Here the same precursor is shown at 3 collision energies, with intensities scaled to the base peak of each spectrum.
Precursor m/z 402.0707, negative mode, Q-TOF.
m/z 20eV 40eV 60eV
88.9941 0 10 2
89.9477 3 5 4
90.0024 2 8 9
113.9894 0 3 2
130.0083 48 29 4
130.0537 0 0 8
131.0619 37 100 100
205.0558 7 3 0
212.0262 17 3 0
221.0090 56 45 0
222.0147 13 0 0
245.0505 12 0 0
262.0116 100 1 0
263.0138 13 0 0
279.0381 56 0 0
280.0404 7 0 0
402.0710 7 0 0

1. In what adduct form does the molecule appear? [M-H]-
2. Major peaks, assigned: 279.0381 C11H11N4OS2-, 262.0116 C11H8N3OS2-
3. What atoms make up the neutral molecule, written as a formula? C17H17N5O3S2
4. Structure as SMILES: Cc1ccc(Nc2nnc(SCC(=O)NC(=O)NCc3ccco3)s2)cc1
